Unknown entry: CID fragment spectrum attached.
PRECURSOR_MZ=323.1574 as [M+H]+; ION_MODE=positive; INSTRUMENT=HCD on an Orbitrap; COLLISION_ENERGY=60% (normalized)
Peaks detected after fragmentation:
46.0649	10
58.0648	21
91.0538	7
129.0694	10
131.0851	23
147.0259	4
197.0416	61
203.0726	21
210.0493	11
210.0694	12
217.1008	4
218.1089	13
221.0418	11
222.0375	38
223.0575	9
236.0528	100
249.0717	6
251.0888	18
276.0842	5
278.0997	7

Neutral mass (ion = [M+H]+): 323.1574 - 1.0073 = 322.1501 Da.
The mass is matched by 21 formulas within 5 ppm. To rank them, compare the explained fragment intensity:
C20H22N2S -0.8 ppm, 97%
C10H20F2N8S +0.5 ppm, 88%
C12H18N8O3 -0.2 ppm, 86%
C12H23F5N2S -0.3 ppm, 86%
Chosen: C20H22N2S. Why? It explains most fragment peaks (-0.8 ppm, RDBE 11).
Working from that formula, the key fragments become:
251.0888 C17H15S+, loss of C3H8N2
236.0528 C15H10NS+, loss of C5H13N
222.0375 C14H8NS+, loss of C6H15N
221.0418 C15H9S+, loss of C5H14N2
218.1089 C17H14+, loss of C3H9N2S
203.0726 C15H9N+, loss of C5H14NS
197.0416 C13H9S+, loss of C7H14N2
131.0851 C10H11+, loss of C10H12N2S
58.0648 C3H8N+, loss of C17H15NS; dimethyliminium
Best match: CN(C)CCCC1c2ccccc2Sc2ccccc2C1C#N [C20H22N2S]
